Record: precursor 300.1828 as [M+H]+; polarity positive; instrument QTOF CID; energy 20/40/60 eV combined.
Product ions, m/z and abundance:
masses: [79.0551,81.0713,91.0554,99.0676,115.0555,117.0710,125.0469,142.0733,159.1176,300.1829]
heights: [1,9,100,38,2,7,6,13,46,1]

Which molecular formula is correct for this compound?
C16H21N5O
Proposed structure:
C1CCC(C(NC(=O)Nc2ncnn2C)c2ccccc2)C1
